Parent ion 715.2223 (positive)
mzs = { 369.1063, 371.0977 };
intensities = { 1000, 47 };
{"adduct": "[2M+Na]+", "formula": "C15H20F2N2O3S", "instrument": "Bruker timsTOF Pro 2", "collision_energy": "20 eV", "ccs": "256.7"}
